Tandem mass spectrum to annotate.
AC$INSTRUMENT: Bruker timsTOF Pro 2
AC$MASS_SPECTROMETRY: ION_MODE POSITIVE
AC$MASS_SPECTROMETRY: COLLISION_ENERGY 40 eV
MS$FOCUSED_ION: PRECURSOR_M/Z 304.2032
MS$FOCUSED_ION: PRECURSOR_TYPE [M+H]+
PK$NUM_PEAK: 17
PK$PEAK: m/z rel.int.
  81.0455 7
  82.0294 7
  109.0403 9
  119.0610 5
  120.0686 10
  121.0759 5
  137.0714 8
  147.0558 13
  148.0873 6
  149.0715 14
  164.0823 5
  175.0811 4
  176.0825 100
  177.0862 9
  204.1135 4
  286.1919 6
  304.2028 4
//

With [M+H]+ as the ion type, we get M = 304.2032 - 1.0073 = 303.1959.
Candidates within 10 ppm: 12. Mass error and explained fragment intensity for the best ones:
C17H25N3O2 +4.1 ppm, 88%
C12H26ClN7 +6.9 ppm, 52%
C12H23F2N7 -7.8 ppm, 7%
C10H22FN9O +9.2 ppm, 20%
Checked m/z 286.1919 again - fits C17H24N3O+ under C17H25N3O2, nothing fits under C12H26ClN7.
Note: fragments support C17H25N3O2 best. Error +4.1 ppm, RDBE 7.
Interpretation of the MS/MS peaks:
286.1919 C17H24N3O+, loss of water (H2O)
176.0825 C9H10N3O+, loss of C8H16O
149.0715 C8H9N2O+, loss of C9H17NO
147.0558 C8H7N2O+, loss of C9H19NO
120.0686 C7H8N2+, loss of C10H18NO2
109.0403 C5H5N2O+, loss of C12H21NO
81.0455 C4H5N2+, loss of C13H21NO2
Substructures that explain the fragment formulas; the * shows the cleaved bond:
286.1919 *C1(C(C)(C)CNC(=O)c2cnc(C3CC3)nc2)CCCC1
176.0825 *CNC(=O)c1cnc(C2CC2)nc1
149.0715 *C(=O)c1cnc(C2CC2)nc1
147.0558 *C(=O)c1cnc(C2CC2)nc1
With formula C17H25N3O2, the structure that explains the spectrum is CC(C)(CNC(=O)c1cnc(C2CC2)nc1)C1(O)CCCC1.
